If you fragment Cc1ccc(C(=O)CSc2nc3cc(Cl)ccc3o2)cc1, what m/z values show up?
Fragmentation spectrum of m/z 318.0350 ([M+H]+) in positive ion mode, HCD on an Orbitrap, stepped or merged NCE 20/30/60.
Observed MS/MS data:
79.054 = 6.3 / 91.054 = 10.3 / 95.049 = 2.1 / 103.054 = 3.4 / 105.069 = 51.4 / 109.064 = 5.9 / 119.049 = 100.0 / 133.064 = 4.2 / 154.005 = 2.7 / 318.035 = 17.5
